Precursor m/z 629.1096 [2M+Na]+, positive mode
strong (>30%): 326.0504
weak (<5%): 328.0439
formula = C12H17NO4S2
instrument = Bruker timsTOF Pro 2
collision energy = 40 eV
ccs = 231.8
